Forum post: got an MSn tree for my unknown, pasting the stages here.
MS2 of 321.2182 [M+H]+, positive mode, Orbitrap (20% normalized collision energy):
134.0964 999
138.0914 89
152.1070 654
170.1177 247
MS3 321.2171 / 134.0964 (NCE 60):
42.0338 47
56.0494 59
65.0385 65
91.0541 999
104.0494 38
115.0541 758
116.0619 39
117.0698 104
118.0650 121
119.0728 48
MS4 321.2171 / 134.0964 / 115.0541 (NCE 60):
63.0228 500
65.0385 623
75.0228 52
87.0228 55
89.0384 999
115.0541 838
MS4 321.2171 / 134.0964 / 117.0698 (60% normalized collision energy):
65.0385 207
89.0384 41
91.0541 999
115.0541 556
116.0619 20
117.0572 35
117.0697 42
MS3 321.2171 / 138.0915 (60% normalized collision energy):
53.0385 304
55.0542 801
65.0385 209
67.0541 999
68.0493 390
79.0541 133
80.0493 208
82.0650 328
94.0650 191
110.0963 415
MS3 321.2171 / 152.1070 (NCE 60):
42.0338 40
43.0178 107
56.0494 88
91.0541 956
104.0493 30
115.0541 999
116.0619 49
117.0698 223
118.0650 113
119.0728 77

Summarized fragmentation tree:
C18H29N2O3+, minus C9H17NO3 gives C9H12N+, minus H5N gives C9H7+
C18H29N2O3+, minus C9H17NO3 gives C9H12N+, minus H3N gives C9H9+
C18H29N2O3+, minus C10H17NO2 gives C8H12NO+
C18H29N2O3+, minus C9H15NO2 gives C9H14NO+
{"formula": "C18H28N2O3", "smiles": "COC(C1CCCN1)C(C)C(=O)NC(C)C(O)c1ccccc1", "name": "Dap-NE"}
